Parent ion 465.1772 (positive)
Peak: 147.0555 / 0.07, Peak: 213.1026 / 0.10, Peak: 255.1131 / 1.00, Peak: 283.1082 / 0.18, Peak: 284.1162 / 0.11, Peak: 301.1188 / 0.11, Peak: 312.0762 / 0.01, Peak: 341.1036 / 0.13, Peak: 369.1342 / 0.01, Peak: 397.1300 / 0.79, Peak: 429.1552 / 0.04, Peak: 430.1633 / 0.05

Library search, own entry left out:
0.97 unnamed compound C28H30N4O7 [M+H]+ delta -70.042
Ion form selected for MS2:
[M+H]+
exact_mass_neutral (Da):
464.1696
Empirical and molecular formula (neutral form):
C24H24N4O6
The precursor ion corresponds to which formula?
C24H25N4O6+
What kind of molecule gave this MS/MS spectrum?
Amino acids, peptides, and analogues
Structure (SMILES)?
n1(C(CC2(O)c3ccccc3N3C(=O)C(C)(C)N(O)C32)C(=O)OC)cnc2ccccc2c1=O
Best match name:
Tryptoquivaline R
Instrument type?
Orbitrap ID-X
Energy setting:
20% (normalized)
